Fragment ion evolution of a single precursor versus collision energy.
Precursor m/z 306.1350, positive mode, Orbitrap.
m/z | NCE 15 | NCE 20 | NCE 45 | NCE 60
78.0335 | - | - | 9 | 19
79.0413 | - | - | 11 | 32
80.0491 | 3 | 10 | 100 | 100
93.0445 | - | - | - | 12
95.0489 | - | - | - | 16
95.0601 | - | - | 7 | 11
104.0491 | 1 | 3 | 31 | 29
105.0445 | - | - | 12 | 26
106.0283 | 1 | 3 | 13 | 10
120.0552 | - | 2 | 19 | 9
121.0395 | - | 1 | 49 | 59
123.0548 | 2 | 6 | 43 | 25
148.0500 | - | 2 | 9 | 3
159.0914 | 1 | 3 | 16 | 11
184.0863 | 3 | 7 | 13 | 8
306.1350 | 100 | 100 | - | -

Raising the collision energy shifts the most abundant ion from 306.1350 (C17H16N5O+) to 80.0491 (C5H6N+).
The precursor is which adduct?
[M+H]+
What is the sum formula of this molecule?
C17H15N5O
Inferred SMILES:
Cc1cn(-c2ccccc2)nc1C=NNC(=O)c1ccncc1
